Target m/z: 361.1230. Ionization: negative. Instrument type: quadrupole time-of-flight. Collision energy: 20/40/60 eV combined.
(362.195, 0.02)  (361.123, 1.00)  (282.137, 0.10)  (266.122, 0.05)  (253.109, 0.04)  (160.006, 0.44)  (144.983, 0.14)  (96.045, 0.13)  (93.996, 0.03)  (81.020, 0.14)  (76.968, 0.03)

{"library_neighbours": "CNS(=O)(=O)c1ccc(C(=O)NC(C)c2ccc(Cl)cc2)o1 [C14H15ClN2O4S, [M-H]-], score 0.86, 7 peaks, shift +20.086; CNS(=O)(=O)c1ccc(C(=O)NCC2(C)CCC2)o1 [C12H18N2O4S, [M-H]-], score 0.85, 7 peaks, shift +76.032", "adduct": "[M-H]-", "neutral_mass": "362.1300", "formula": "C18H22N2O4S", "fragments": "160.006 C5H6NO3S-; 144.983 C4H3NO3S-; 76.968 CHO2S-", "smiles": "c12ccc(C(C)NC(=O)c3ccc(S(=O)(=O)NC)o3)cc1CCCC2"}
